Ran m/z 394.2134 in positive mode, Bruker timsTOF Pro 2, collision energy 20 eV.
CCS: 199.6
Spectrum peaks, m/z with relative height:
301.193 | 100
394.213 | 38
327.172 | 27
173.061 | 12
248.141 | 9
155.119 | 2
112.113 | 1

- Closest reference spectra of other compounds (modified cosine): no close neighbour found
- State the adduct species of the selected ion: [M+H]+
- Possible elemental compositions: C23H27N3O3 (+2.2 ppm), C15H28F5N3O3 (+2.6 ppm), C15H31F4N3O2S (-3.0 ppm), C18H33FNO5P (-4.9 ppm), C14H30F3N3O6 (-6.5 ppm); 61 CHNOPSFCl formulas within 10 ppm
- Molecular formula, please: C23H27N3O3
- SMILES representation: Cc1c(C(=O)NCCC2CCCN(C(=O)c3ccc[nH]3)C2)oc2c(C)cccc12
